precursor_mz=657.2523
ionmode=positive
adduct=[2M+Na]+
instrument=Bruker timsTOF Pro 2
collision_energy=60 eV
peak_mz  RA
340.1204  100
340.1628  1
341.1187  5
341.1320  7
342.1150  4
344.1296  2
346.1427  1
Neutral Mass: 317.1310
Formula: C15H19N5OS
Fragments: 340.1204 C15H19N5NaOS+
